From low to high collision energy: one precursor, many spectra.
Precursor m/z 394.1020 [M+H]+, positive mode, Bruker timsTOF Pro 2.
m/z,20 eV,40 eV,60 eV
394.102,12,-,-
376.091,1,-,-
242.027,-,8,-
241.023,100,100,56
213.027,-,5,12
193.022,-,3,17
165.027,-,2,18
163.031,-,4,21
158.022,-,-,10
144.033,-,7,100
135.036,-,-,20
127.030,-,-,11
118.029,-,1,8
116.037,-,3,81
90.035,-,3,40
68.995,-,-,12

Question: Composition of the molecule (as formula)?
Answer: C18H14F3N3O4
Question: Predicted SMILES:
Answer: COc1ccc(OC)c(NC(=O)c2ccc(-c3noc(C(F)(F)F)n3)cc2)c1
